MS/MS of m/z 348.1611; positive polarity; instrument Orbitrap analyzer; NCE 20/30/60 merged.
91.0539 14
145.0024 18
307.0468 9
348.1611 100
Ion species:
[M+Na]+
Neutral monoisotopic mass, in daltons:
325.1712
Empirical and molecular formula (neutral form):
C17H27NO3S
Give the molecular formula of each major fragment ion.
91.0539 C7H7+
Can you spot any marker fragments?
91.0539 = benzyl/tropylium
Any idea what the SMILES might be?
CCCCOc1ccc(S(=O)(=O)N2CCCC2)cc1C(C)C
